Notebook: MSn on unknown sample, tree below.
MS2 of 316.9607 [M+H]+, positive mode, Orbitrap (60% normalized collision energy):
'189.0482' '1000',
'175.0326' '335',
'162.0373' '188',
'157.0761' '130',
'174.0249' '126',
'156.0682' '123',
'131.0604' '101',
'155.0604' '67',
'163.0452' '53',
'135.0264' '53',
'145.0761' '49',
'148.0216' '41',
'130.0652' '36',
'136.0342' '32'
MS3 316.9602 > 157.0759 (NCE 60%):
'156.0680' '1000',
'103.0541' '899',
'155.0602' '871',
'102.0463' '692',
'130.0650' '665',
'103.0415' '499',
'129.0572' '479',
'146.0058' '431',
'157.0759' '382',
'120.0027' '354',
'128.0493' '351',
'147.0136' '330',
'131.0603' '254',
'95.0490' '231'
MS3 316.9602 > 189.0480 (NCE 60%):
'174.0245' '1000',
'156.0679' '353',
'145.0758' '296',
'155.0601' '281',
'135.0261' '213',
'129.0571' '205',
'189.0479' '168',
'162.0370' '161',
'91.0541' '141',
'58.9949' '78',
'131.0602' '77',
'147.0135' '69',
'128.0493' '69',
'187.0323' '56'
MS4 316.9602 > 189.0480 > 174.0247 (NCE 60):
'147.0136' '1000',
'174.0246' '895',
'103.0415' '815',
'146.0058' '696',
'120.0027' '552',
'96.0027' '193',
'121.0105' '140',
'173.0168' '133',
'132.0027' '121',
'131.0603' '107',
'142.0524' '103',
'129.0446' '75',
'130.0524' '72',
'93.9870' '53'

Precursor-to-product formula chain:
C10H10IN2S+ -(HI)-> C10H9N2S+ -(CH3)-> C9H6N2S+
Formula	C10H9IN2S
Smiles	s1c(C)c(I)c(-c2ccncn2)c1C
Name	4-(4-iodo-2,5-dimethyl-3-thienyl)pyrimidine
